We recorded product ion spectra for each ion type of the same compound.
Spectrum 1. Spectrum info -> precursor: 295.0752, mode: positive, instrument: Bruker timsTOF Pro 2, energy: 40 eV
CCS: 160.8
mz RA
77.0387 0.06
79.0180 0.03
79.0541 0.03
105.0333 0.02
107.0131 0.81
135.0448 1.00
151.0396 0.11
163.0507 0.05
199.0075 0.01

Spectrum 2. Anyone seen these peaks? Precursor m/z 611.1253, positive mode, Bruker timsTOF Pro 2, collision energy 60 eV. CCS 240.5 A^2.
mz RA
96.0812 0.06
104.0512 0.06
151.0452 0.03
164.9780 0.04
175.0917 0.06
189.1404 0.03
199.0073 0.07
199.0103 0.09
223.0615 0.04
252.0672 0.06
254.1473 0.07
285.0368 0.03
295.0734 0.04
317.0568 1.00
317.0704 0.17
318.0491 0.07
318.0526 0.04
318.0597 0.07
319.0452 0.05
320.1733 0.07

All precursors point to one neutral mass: 294.0679 from 295.0752 as [M+H]+; 294.0680 from 611.1253 as [2M+Na]+.
Q: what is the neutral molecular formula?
C13H14N2O4S
Which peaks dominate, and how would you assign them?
from the [M+H]+ precursor, 135.0448 C8H7O2+; 107.0131 C6H3O2+; 79.0180 C5H3O+; 77.0387 C6H5+
Q: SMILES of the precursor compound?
Cc1cc(C)n(S(=O)(=O)c2ccc3c(c2)OCCO3)n1
So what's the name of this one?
1-(2,3-dihydro-1,4-benzodioxine-6-sulfonyl)-3,5-dimethyl-1H-pyrazole
